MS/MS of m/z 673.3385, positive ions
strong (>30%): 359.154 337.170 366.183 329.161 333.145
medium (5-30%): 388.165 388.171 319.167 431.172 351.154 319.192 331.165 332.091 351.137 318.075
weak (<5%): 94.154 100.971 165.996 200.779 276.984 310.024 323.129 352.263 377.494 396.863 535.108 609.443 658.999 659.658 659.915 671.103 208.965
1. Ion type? [2M+H]+
2. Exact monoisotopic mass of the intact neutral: 336.1649
3. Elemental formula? C18H22F2N2O2
4. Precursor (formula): C36H45F4N4O4+
5. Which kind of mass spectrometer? Bruker timsTOF Pro 2
6. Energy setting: 20 eV
7. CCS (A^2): 248.4
